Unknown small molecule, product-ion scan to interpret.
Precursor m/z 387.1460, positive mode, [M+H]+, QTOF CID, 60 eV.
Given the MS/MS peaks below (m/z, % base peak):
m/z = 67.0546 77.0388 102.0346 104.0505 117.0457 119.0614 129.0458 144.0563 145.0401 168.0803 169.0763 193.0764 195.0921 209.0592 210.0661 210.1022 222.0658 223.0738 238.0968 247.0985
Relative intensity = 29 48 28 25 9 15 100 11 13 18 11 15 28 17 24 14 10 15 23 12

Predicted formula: C22H18N4O3
Predicted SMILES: O=C(O)C1CCC(c2nc3ccccc3c3nc(=O)c(-c4ccccc4)nn23)C1
